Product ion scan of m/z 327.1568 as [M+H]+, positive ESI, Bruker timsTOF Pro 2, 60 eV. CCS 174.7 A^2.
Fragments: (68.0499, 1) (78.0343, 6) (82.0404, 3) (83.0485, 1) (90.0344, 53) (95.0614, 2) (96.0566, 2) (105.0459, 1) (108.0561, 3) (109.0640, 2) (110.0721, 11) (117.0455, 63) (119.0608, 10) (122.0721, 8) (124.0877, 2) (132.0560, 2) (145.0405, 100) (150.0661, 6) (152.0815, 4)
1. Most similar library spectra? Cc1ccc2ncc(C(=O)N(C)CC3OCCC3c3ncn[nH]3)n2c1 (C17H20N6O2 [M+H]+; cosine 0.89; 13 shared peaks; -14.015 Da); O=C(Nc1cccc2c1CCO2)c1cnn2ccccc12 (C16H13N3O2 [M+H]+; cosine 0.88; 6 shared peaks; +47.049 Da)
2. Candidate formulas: C16H18N6O2 (+1.2 ppm), C14H31O2PS2 (-2.4 ppm), C12H24ClFN4O3 (-7.9 ppm), C16H23FN2O2S (+9.5 ppm), C15H25F3O2S (-9.8 ppm); 47 CHNOPSFCl formulas within 10 ppm
3. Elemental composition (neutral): C16H18N6O2
4. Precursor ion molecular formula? C16H19N6O2+
5. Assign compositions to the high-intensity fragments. 145.0405 C8H5N2O+; 117.0455 C7H5N2+; 110.0721 C5H8N3+
6. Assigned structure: CN(CC1OCCC1c1ncn[nH]1)C(=O)c1cnc2ccccn12
7. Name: N-methyl-N-{[(2S,3S)-3-(1H-1,2,4-triazol-5-yl)oxolan-2-yl]methyl}imidazo[1,2-a]pyridine-3-carboxamide
